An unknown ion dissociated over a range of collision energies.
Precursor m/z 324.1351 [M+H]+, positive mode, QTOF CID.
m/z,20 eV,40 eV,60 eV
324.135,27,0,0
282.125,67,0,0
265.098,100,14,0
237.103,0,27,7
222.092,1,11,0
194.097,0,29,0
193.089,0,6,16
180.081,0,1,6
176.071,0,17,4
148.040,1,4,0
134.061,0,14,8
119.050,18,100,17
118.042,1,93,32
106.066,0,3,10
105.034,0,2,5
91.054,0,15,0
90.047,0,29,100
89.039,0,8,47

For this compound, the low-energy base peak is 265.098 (C16H13N2O2+) and the high-energy base peak is 90.047 (C7H6+).
Determine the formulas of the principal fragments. 282.125 C16H16N3O2+, 265.098 C16H13N2O2+, 237.103 C15H13N2O+, 222.092 C15H12NO+, 194.097 C14H12N+, 193.089 C14H11N+, 176.071 C10H10NO2+, 134.061 C8H8NO+. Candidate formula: C18H17N3O3. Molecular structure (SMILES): CC(=O)NCc1ccc(C(=O)Nc2ccc3c(c2)C(=O)NC3)cc1.
